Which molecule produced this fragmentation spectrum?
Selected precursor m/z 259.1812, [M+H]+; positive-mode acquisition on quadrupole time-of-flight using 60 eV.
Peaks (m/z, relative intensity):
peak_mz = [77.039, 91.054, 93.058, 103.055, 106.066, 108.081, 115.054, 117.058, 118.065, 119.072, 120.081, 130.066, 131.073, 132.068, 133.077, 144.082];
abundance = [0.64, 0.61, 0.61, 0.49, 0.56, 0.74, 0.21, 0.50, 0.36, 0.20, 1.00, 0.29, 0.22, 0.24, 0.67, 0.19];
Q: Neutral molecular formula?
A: C16H22N2O
Q: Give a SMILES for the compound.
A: CCCN1Cc2cccc(NC(=O)C3CCC3)c2C1
